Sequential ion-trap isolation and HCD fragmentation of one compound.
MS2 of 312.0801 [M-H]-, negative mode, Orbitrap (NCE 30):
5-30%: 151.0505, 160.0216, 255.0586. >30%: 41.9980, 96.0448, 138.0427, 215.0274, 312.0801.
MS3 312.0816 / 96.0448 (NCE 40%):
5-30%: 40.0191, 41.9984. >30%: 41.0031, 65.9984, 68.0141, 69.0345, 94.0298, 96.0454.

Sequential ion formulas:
C16H14N3O2S-, minus C11H8N2OS gives C5H6NO-
Q: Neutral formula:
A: C16H15N3O2S
Q: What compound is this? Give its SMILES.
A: Cc1noc(C)c1C(=O)NCc1ccnc(-c2cccs2)c1
